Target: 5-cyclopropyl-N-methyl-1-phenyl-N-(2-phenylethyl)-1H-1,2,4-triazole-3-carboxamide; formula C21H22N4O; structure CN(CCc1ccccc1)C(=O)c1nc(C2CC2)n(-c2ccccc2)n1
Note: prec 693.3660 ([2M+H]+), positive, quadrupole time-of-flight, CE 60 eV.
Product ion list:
- above 30% of base peak: 212.083 [C12H10N3O+]	243.125 [C13H15N4O+]	347.187 [C21H23N4O+]
- 5-30%: 105.070 [C8H9+]
- below 5%: 225.114 [C13H13N4+]
CCS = 259.8
